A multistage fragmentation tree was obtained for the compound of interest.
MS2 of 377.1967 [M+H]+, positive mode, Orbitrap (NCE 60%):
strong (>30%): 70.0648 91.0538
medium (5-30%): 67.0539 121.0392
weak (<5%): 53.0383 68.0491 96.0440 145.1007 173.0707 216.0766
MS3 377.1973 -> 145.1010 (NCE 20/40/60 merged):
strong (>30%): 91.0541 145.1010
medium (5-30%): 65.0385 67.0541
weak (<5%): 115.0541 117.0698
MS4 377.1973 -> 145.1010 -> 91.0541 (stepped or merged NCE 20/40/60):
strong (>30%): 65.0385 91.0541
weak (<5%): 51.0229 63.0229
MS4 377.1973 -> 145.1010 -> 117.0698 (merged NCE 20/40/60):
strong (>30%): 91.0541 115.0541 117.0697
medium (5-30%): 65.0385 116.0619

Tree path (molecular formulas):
C22H25N4O2+ -(C11H12N4O2)-> C11H13+ -(C4H6)-> C7H7+
C22H25N4O2+ -(C11H12N4O2)-> C11H13+ -(C2H4)-> C9H9+
1. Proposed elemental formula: C22H24N4O2
2. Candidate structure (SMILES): N#Cc1ccc(OC2CCN(C(=O)NC(c3ccccc3)C3CCC3)C2)nc1
3. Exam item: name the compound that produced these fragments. 3-[(5-cyanopyridin-2-yl)oxy]-N-[cyclobutyl(phenyl)methyl]pyrrolidine-1-carboxamide
